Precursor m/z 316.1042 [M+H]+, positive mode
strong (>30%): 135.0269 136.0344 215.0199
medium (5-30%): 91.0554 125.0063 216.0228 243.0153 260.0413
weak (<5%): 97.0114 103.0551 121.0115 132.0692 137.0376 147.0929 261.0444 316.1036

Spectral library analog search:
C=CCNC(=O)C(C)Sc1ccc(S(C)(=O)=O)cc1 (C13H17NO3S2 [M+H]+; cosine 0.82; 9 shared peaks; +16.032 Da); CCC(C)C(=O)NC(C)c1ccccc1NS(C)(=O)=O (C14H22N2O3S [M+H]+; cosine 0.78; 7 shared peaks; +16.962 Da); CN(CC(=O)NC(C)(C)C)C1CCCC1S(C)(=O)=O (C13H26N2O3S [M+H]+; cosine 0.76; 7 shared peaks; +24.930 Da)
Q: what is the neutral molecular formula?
C14H21NO3S2
Parent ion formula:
C14H22NO3S2+
Which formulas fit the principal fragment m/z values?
260.0413 C10H14NO3S2+; 215.0199 C9H11O2S2+; 136.0344 C8H8S+; 135.0269 C8H7S+; 125.0063 C6H5OS+
Predicted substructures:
amide; sulfone; thioether; benzene ring
Please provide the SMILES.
N(C(=O)C(C)Sc1ccc(S(C)(=O)=O)cc1)C(C)(C)C
Instrument:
Bruker timsTOF Pro 2
CE:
20/40/60 eV combined
Collision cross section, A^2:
187.8
